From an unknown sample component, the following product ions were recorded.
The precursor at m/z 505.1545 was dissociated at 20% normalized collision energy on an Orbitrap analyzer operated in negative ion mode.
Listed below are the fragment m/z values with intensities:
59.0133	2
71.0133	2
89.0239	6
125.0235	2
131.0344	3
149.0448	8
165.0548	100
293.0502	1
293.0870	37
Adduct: [M+HCOO]-
Formula: C20H28O12
Name: Paeonolide
Smiles: COc1ccc(C(C)=O)c(OC2OC(COC3OCC(O)C(O)C3O)C(O)C(O)C2O)c1
